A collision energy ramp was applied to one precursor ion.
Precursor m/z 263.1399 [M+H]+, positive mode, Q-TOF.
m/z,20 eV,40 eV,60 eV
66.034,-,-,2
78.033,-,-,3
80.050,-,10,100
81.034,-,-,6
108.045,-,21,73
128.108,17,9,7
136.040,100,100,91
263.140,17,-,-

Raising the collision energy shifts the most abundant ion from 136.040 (C7H6NO2+) to 80.050 (C5H6N+).
{"fragments": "136.040 C7H6NO2+, 128.108 C7H14NO+, 108.045 C6H6NO+, 80.050 C5H6N+", "formula": "C14H18N2O3", "smiles": "Cc1ccc(C(=O)N2CCOC3CCCC32)c(=O)[nH]1"}
